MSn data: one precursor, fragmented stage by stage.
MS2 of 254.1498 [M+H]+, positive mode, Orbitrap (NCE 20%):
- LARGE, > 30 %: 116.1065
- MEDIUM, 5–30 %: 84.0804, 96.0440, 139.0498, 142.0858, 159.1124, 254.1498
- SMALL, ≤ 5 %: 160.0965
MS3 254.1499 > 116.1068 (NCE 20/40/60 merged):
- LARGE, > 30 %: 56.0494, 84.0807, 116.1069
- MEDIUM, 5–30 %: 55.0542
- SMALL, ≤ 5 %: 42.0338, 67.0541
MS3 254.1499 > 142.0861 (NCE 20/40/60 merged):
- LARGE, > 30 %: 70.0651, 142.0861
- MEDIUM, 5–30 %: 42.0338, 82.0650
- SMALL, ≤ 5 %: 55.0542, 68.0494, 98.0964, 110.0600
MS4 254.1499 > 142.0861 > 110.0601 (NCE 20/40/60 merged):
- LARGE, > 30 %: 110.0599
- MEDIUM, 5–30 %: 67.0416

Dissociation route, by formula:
C12H20N3O3+ -(C6H6N2O2)-> C6H14NO+
C12H20N3O3+ -(C5H8N2O)-> C7H12NO2+ -(CH4O)-> C6H8NO+
Write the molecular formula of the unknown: C12H19N3O3. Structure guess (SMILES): COC1CCCN(C(=O)NCc2ncoc2C)C1.
